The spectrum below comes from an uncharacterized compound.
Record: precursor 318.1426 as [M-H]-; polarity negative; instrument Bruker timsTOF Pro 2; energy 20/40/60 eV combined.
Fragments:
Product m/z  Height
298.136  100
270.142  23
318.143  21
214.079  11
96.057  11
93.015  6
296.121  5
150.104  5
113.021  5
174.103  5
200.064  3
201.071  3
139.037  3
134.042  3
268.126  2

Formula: C17H19F2N3O
Name: N-[1-(cyclopropylmethyl)-4-methyl-1H-pyrazol-5-yl]-3-(2,5-difluorophenyl)propanamide
Smiles: C1CC1Cn1ncc(C)c1NC(=O)CCc1cc(F)ccc1F
